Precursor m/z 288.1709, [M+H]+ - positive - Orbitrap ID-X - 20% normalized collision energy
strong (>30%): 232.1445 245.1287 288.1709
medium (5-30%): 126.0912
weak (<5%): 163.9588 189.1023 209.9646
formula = C16H21N3O2
smiles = CCC(=O)N1CCN(CCOc2ccccc2C#N)CC1
